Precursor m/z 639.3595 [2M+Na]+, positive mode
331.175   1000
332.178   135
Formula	C15H24N4O3
Rdbe	6
Instrument	Bruker timsTOF Pro 2
Collision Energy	40 eV
Ccs	242.5
